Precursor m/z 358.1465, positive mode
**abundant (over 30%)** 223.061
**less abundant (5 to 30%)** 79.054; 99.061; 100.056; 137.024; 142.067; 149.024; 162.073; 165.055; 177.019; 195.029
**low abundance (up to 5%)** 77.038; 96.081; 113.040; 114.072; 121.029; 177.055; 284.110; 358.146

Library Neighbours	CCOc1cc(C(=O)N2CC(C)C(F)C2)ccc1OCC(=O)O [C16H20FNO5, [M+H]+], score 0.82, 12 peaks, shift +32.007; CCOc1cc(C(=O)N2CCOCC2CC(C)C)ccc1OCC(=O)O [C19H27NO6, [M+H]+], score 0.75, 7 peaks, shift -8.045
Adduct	[M+H]+
Formula	C17H21F2NO5
Smiles	C(=O)(O)COc1ccc(C(=O)N2CCCC(F)(F)CC2)cc1OCC
Instrument	Bruker timsTOF Pro 2
Collision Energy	40 eV
Ccs	184.7
